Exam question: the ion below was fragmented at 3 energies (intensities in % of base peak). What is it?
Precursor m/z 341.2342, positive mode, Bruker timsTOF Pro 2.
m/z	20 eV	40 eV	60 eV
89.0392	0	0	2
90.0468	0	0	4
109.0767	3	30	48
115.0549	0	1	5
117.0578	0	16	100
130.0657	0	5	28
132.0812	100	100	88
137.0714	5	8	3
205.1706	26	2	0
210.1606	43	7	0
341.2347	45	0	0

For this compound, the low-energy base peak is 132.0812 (C9H10N+) and the high-energy base peak is 117.0578 (C8H7N+).
{"adduct": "[M+H]+", "fragments": "210.1606 C11H20N3O+; 205.1706 C13H21N2+; 132.0812 C9H10N+; 130.0657 C9H8N+; 117.0578 C8H7N+; 109.0767 C6H9N2+", "formula": "C20H28N4O", "smiles": "Cc1n[nH]c(C)c1CC(=O)N(CC(C)C)C1CCCc2cccnc21"}
